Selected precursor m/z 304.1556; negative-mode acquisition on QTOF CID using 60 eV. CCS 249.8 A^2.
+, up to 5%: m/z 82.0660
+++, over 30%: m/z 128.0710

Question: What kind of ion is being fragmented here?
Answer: [M-H]-
Question: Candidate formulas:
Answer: C17H23NO4 (+0.6 ppm), C18H19N5 (-3.8 ppm), C11H24N5O3P (+3.9 ppm); 18 CHNOPSFCl formulas within 10 ppm
Question: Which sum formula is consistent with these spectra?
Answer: C17H23NO4
Question: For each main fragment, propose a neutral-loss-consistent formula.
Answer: 128.0710 C6H10NO2-
Question: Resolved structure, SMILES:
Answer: CC(C)Oc1ccccc1CC(=O)N1CCCCC1C(=O)O
